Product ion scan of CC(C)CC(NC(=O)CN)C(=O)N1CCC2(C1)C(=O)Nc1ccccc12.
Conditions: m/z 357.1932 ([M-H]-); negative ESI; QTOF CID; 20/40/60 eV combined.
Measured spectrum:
m/z | norm. int. | Annotation
130.0663 | 3 | C9H8N-
144.0454 | 14 | C9H6NO-
155.1194 | 9 | C8H15N2O-
158.0616 | 51 | C10H8NO-
169.0980 | 5 | C8H13N2O2-
187.0882 | 73 | C11H11N2O-
212.1403 | 10 | C10H18N3O2-
357.1947 | 100 | C19H25N4O3-
CCS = 186.5
